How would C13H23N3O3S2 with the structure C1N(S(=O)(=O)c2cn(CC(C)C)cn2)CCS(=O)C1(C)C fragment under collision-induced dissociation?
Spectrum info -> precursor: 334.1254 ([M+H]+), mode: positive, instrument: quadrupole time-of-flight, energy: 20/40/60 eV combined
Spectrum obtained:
over 30%: 334.1258 [C13H24N3O3S2+]
5 to 30%: 84.0819 [C5H10N+], 146.0644 [C6H12NOS+], 147.0719 [C6H13NOS+], 171.0594 [C7H11N2OS+], 187.0546 [C7H11N2O2S+], 258.1274 [C11H20N3O2S+], 262.0683 [C9H16N3O2S2+]
up to 5%: 129.0613 [C6H11NS+], 189.0698 [C7H13N2O2S+], 194.1654, 259.1243
Collision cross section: 173.9
